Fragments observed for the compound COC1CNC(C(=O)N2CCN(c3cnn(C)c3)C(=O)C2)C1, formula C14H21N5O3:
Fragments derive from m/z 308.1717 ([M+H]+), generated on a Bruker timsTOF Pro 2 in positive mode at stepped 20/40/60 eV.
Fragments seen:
| m/z | rel. int. | ion |
|---|---|---|
| 68.0497 | 58 | C4H6N+ |
| 100.0759 | 100 | C5H10NO+ |
| 110.0719 | 4 | C5H8N3+ |
| 181.1089 | 31 | C8H13N4O+ |
| 211.1081 | 9 | C10H15N2O3+ |
| 308.1726 | 30 | C14H22N5O3+ |
CCS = 176.8
